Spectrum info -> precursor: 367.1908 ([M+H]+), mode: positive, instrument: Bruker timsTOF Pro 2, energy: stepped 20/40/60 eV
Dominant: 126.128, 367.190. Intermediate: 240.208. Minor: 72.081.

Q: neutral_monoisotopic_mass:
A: 366.1823
Q: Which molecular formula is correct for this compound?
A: C18H27ClN4O2
Q: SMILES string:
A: CC(C(=O)NC1CCN(C(=O)c2cc(Cl)c[nH]2)C1)N1CCCCCC1
Q: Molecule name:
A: 2-(azepan-1-yl)-N-[(3R)-1-(4-chloro-1H-pyrrole-2-carbonyl)pyrrolidin-3-yl]propanamide
